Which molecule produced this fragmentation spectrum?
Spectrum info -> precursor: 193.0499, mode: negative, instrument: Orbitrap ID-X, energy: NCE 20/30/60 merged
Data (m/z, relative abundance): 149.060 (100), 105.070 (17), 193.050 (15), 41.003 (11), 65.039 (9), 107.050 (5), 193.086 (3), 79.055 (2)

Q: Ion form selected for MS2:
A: [M-H]-
Q: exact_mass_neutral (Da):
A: 194.0579
Q: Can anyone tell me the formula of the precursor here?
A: C10H9O4-
Q: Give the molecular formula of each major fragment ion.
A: 149.060 C9H9O2-, 107.050 C7H7O-, 105.070 C8H9-, 65.039 C5H5-, 41.003 C2HO-
Q: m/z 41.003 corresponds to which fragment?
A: C2HO-
Q: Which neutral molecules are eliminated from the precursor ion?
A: CO2 (carbon dioxide) to 149.060
Q: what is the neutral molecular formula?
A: C10H10O4
Q: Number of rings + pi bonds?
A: 6
Q: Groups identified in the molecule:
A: carboxylic acid; phenol; benzene ring
Q: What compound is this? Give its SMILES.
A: O=C(O)CC1COc2cc(O)ccc21
